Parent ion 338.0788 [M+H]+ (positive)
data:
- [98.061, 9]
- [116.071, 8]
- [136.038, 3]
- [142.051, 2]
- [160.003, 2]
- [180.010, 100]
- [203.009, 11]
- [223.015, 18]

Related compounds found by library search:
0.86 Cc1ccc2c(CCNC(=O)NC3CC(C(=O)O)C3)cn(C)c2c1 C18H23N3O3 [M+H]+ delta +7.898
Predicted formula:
C12H14F3N3O3S
Major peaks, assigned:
223.015 C7H6F3N2OS+, 116.071 C5H10NO2+, 98.061 C5H8NO+
Inferred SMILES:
Cc1csc(C(NC(=O)N2CCC(C(=O)O)C2)C(F)(F)F)n1
Assigned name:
1-{[2,2,2-trifluoro-1-(4-methyl-1,3-thiazol-2-yl)ethyl]carbamoyl}pyrrolidine-3-carboxylic acid
Instrument:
Bruker timsTOF Pro 2
Energy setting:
40 eV
CCS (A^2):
166.6
